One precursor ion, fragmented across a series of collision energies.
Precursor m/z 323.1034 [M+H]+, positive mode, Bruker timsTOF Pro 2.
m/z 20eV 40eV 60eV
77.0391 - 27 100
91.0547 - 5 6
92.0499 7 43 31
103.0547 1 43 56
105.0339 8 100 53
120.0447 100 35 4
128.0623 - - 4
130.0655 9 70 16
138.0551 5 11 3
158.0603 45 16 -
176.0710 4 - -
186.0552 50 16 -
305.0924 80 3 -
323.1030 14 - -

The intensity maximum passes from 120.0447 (C7H6NO+) at low energy to 77.0391 (C6H5+) at high energy.
Major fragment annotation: 305.0924 C18H13N2O3+, 186.0552 C11H8NO2+, 158.0603 C10H8NO+, 138.0551 C7H8NO2+, 130.0655 C9H8N+, 120.0447 C7H6NO+, 105.0339 C7H5O+, 92.0499 C6H6N+
Neutral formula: C18H14N2O4
Any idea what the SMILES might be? O=C(Cc1cc(-c2ccccc2)on1)Nc1cccc(C(=O)O)c1
